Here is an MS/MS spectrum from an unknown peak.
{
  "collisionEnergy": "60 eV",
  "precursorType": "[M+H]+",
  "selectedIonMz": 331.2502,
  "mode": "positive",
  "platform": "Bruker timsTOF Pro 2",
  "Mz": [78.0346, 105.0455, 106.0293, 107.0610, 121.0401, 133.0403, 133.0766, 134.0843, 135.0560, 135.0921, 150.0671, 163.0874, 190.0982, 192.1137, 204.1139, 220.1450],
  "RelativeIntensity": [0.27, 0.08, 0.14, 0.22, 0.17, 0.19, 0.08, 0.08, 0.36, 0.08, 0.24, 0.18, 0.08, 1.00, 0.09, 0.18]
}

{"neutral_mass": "330.2420", "precursor_ion": "C19H31N4O+", "fragments": "192.1137 C10H14N3O+; 150.0671 C7H8N3O+; 135.0560 C7H7N2O+; 107.0610 C6H7N2+; 78.0346 C5H4N+", "formula": "C19H30N4O", "rdbe": "7", "groups": "amide; tertiary amine; aniline nitrogen; pyridine", "smiles": "CCCNC(=O)c1ccc(N2CCCN(C3CCCC3)CC2)nc1"}
